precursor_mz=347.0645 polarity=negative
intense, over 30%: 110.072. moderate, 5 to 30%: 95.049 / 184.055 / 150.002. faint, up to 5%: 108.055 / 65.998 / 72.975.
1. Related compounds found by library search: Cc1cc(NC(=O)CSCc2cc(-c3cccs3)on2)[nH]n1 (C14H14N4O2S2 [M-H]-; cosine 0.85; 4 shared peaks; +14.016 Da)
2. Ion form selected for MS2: [M-H]-
3. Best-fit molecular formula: C15H16N4O2S2
4. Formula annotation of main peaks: 184.055 C7H10N3OS-, 150.002 C7H4NOS-, 110.072 C5H8N3-
5. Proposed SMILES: Cc1cc(NC(=O)CSCc2cc(-c3cccs3)on2)n(C)n1
6. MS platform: Bruker timsTOF Pro 2
7. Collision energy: 40 eV
8. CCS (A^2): 176.4
